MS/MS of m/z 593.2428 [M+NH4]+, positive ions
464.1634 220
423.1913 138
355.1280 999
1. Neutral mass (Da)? 575.2090
2. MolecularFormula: C31H33N3O6S
3. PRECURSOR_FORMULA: C31H37N4O6S+
4. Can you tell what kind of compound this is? Benzene and substituted derivatives / Benzenesulfonamides
5. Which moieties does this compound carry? amide, methoxy, sulfonamide, carbamate, benzene ring, indole
6. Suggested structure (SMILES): COc1cc(C(=O)NS(=O)(=O)c2ccccc2C)ccc1Cc1cn(C)c2ccc(NC(=O)OC3CCCC3)cc12
7. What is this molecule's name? zafirlukast
8. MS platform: Orbitrap ID-X
9. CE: 15% (normalized)
